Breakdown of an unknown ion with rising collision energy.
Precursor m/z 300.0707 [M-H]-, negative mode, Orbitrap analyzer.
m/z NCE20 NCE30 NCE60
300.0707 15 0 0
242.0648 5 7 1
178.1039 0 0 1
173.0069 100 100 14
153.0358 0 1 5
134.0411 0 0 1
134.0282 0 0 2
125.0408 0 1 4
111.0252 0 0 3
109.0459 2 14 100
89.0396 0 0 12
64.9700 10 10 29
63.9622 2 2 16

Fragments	109.0459 C7H6F-; 89.0396 C7H5-; 64.9700 HO2S-; 63.9622 O2S-
Formula	C13H16FNO4S
Smiles	Cc1ccc(F)cc1S(=O)(=O)N(CC(=O)O)CC1CC1
